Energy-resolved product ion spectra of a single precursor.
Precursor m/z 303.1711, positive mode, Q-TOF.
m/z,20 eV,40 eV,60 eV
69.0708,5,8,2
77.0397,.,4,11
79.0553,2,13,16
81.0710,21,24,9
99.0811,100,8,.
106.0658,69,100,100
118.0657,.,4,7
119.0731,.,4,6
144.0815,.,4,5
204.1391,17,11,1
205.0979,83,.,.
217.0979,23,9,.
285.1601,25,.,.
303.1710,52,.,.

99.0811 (C6H11O+) dominates at low energy and 106.0658 (C7H8N+) at high energy.
{"adduct": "[M+H]+", "fragments": "285.1601 C17H21N2O2+, 217.0979 C12H13N2O2+, 205.0979 C11H13N2O2+, 204.1391 C13H18NO+, 106.0658 C7H8N+, 99.0811 C6H11O+, 81.0710 C6H9+, 79.0553 C6H7+", "formula": "C17H22N2O3", "smiles": "C1CC(Nc2ccc(CC3CC(=O)NC3=O)cc2)C(C)CO1"}
